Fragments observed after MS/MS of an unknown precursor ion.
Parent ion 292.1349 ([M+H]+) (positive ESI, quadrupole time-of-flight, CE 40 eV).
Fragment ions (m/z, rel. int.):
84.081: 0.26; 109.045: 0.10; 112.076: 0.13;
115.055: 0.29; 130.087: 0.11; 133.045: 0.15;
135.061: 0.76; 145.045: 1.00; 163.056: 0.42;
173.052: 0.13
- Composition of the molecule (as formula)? C16H18FNO3
- Which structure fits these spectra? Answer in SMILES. CC1(C(=O)O)CCN(C(=O)C2CC2c2cccc(F)c2)C1
- State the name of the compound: 1-[2-(3-fluorophenyl)cyclopropanecarbonyl]-3-methylpyrrolidine-3-carboxylic acid
